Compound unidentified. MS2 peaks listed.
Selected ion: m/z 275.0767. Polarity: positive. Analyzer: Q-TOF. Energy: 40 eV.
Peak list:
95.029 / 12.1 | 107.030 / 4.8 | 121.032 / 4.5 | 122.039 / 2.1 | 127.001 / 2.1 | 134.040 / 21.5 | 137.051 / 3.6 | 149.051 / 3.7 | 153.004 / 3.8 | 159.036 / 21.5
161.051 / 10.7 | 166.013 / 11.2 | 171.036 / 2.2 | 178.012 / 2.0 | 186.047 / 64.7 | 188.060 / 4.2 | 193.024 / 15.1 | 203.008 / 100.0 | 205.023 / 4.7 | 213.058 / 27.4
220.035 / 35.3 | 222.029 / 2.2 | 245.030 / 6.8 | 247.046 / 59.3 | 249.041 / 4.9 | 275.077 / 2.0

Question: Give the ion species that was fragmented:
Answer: [M+H]+
Question: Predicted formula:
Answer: C13H11FN4S
Question: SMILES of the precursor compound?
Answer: CCSc1ncnc2c1cnn2-c1ccc(F)cc1
